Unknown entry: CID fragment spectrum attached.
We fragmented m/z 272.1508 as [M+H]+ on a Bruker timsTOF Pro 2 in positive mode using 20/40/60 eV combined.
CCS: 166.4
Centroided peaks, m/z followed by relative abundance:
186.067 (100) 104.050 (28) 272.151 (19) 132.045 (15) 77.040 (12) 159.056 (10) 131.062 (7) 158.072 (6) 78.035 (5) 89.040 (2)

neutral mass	271.1433
precursor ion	C14H18N5O+
fragments	186.067 C10H8N3O+, 158.072 C9H8N3+, 132.045 C8H6NO+, 104.050 C7H6N+, 78.035 C5H4N+, 77.040 C6H5+
diagnostic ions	77.040 = phenyl
formula	C14H17N5O
rdbe	9
groups	amide, secondary amine, benzene ring, piperazine
smiles	Cc1cc(-n2cncn2)ccc1C(=O)N1CCNCC1
